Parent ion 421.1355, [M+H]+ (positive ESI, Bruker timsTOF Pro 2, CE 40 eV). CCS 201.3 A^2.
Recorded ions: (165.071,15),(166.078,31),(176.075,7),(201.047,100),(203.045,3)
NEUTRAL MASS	420.1274
PRECURSOR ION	C21H26ClN2O3S+
FRAGMENTS	201.047 C13H10Cl+, 176.075 C7H14NO2S+, 166.078 C13H10+, 165.071 C13H9+
FORMULA	C21H25ClN2O3S
GROUPS	amide, tertiary amine, benzene ring, aryl chloride
SMILES	CCN(CC(=O)NC(c1ccccc1)c1ccc(Cl)cc1)C1CCS(=O)(=O)C1
